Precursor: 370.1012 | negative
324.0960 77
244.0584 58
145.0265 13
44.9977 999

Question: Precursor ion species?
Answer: [M+HCOO]-
Question: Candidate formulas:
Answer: C8H11F4N9O (+2.2 ppm), C15H14F3N3O2 (-2.5 ppm), C10H20FN5O2S2 (-3.8 ppm); 30 CHNOPSFCl formulas within 5 ppm
Question: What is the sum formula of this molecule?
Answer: C15H14F3N3O2
Question: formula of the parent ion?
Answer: C16H15F3N3O4-
Question: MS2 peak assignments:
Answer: 324.0960 C15H13F3N3O2-
Question: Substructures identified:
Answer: amide; alcohol; benzene ring; imidazole; trifluoromethyl
Question: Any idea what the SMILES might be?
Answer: O=C(C(O)c1cccc(C(F)(F)F)c1)N1CCn2ccnc2C1
Question: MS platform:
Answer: Orbitrap ID-X
Question: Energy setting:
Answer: NCE 15%
